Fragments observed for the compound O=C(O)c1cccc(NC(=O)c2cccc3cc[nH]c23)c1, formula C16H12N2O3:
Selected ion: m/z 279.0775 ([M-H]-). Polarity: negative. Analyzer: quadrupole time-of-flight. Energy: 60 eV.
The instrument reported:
>30%: 116.0505 | 5-30%: 92.0512 114.0347 141.0455
